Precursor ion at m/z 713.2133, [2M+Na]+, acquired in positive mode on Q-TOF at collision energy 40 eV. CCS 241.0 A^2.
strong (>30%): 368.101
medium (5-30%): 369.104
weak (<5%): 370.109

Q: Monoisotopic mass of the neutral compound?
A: 345.1113
Q: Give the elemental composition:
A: C20H15N3O3
Q: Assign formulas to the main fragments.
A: 368.101 C20H15N3NaO3+
